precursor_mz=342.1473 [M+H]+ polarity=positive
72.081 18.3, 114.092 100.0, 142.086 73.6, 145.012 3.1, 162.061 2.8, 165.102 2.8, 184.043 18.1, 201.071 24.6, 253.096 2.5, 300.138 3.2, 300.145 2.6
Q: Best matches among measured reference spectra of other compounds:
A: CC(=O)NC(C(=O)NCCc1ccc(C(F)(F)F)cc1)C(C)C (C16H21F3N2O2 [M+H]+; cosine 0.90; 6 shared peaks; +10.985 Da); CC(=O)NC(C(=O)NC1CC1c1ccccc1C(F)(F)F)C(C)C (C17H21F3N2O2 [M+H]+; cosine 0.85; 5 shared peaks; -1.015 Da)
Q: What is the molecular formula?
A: C15H23N3O4S
Q: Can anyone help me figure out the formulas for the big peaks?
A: 201.071 C8H13N2O2S+; 184.043 C8H10NO2S+; 142.086 C7H12NO2+; 114.092 C6H12NO+; 72.081 C4H10N+
Q: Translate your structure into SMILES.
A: CNS(=O)(=O)c1cccc(CNC(=O)C(NC(C)=O)C(C)C)c1
Q: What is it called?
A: 2-acetamido-3-methyl-N-{[3-(methylsulfamoyl)phenyl]methyl}butanamide
Q: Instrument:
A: Bruker timsTOF Pro 2
Q: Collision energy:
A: 20 eV
Q: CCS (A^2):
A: 176.2
